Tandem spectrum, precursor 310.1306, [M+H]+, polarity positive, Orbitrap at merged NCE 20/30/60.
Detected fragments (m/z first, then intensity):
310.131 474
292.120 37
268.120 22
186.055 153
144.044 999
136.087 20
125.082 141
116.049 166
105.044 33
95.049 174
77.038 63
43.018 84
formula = C16H15N5O2
smiles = Cc1onc(-c2ccccc2)c1C(=O)Nc1nncn1C1CC1
